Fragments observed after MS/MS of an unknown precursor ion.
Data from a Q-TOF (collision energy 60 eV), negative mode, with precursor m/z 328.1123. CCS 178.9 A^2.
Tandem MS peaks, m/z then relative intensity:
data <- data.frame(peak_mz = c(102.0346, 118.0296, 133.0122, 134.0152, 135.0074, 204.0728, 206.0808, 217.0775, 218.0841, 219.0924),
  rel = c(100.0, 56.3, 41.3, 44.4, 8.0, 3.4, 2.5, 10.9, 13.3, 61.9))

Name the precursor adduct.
[M-H]-
State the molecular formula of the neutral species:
C17H19N3O2S
Key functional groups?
tertiary amine, aniline nitrogen, nitrile, sulfonamide, benzene ring
Structure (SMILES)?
Cc1ccc(NS(=O)(=O)c2ccc(C#N)cc2)c(CN(C)C)c1
